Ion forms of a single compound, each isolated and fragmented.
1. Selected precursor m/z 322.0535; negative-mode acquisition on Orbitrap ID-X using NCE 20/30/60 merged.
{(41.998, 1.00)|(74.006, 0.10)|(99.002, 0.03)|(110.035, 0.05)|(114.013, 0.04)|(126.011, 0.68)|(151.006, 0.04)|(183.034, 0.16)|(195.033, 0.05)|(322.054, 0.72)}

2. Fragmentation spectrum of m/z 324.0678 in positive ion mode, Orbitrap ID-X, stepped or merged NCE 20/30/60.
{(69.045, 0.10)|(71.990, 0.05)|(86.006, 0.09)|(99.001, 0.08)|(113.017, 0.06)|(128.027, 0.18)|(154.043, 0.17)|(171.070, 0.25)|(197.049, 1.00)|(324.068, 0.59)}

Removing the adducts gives 323.0608 from 322.0535 as [M-H]-; 323.0605 from 324.0678 as [M+H]+.
1. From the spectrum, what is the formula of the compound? C13H14ClN5OS
2. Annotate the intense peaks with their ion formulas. from the [M-H]- precursor, 195.033 C9H8ClN2O-; 183.034 C6H7N4OS-; 126.011 C6H5ClN-; 110.035 C4H4N3O-; 41.998 CNO-
3. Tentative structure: Cc1nnc(N2CC(NC(=O)Nc3cccc(Cl)c3)C2)s1
